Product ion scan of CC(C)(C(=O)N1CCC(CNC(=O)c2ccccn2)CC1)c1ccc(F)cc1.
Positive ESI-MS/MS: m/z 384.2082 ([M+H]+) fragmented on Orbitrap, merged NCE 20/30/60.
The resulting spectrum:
strong (>30%): 109.0444 137.0757 220.1445 384.2079
medium (5-30%): 98.0960 202.1337
weak (<5%): 96.0440 124.0388
